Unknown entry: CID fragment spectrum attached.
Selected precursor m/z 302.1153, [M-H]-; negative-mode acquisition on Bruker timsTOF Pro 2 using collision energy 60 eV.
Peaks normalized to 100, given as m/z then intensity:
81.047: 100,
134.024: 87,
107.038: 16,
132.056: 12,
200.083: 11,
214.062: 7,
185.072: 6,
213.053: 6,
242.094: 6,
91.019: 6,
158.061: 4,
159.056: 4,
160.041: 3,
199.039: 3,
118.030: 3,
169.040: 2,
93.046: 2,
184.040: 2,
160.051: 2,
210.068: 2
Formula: C15H17N3O4
Smiles: CCn1nc(C)cc1C(=O)Nc1ccc(C(=O)O)c(OC)c1
